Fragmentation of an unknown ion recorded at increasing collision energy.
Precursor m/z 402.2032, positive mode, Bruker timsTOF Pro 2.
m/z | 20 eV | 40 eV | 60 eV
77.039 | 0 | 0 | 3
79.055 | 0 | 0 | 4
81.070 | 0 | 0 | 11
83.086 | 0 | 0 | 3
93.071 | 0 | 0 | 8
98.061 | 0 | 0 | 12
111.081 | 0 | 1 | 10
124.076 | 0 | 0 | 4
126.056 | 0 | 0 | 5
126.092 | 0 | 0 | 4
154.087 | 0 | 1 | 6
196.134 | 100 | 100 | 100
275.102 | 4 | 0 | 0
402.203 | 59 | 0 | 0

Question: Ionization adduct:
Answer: [M+H]+
Question: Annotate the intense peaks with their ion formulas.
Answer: 196.134 C11H18NO2+; 98.061 C5H8NO+; 81.070 C6H9+
Question: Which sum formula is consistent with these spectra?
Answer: C21H27N3O5
Question: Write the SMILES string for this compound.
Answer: COc1cc2ncn(CCCC(=O)N3CCC4(CCOC4)C3)c(=O)c2cc1OC
